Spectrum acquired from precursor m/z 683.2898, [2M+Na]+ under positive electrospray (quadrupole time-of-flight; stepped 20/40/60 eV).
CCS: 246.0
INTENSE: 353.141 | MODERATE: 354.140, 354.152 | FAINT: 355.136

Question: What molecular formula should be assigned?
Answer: C17H22N4OS
Question: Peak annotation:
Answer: 353.141 C17H22N4NaOS+
Question: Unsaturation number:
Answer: 9
